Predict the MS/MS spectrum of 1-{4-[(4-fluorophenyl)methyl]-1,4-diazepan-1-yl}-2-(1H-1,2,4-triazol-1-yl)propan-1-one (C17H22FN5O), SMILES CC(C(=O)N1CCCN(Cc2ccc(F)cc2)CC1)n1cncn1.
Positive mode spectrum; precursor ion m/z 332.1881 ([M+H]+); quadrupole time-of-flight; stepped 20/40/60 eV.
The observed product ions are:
Big peaks [over 30%]: 109.0455 [C7H6F+]	332.1889 [C17H23FN5O+]. Mid-size peaks [5 to 30%]: 83.0300. Small peaks [up to 5%]: 99.0923 [C5H11N2+]	155.1186 [C8H15N2O+].
